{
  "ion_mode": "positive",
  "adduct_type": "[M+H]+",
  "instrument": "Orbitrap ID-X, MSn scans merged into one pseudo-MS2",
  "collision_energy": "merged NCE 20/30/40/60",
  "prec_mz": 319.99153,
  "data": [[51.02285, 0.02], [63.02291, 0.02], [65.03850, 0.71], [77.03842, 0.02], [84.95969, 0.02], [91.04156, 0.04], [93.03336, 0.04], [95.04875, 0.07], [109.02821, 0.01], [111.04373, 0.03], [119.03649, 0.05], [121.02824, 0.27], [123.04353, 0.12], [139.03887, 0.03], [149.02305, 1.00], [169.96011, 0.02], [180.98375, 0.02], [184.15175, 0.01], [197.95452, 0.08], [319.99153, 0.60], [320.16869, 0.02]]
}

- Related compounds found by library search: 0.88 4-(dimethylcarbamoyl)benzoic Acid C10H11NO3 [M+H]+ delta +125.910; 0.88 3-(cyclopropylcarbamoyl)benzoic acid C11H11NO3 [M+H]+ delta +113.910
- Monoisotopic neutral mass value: 318.9844
- State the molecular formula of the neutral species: C14H10BrNO3
- Canonical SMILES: O=C(Nc1cccc(Br)c1)c1ccc2c(c1)OCO2
